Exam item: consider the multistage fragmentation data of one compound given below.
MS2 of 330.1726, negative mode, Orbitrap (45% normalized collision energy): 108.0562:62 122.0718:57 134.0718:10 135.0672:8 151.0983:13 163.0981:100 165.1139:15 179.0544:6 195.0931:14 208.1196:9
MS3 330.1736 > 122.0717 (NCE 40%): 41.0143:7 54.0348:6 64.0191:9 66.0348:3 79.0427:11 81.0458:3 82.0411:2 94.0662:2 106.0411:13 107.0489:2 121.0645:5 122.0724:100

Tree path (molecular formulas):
C17H21FN5O- -(C11H13FN2O)-> C6H8N3-
adduct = [M-H]-
formula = C17H22FN5O
smiles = Cc1nc(C2CCN(CC(=O)NCc3ccc(C)c(F)c3)C2)n[nH]1
